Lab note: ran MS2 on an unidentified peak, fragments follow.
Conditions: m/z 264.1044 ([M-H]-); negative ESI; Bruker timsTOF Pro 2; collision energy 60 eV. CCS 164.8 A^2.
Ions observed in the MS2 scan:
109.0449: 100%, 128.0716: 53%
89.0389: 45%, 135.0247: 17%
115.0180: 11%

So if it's [M-H]-, the molecule itself is 264.1044 + 1.0073 = 265.1117 Da.
Taking C14H16FNO3 from the 16 candidates at 10 ppm (+1.0 ppm error, RDBE 7).
Peak-by-peak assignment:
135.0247 C8H4FO-, loss of C6H11NO2
128.0716 C6H10NO2-, loss of C8H5FO
115.0180 C8H3O-, loss of C6H12FNO2
109.0449 C7H6F-, loss of C7H9NO3
89.0389 C7H5-, loss of C7H10FNO3
Give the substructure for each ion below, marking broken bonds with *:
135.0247 *C(=O)Cc1cccc(F)c1
128.0716 *NC(CC(=O)O)C1CC1
115.0180 *C(=O)Cc1cccc(*)c1
109.0449 *Cc1cccc(F)c1
Compound: O=C(O)CC(NC(=O)Cc1cccc(F)c1)C1CC1; Formula: C14H16FNO3
Stereo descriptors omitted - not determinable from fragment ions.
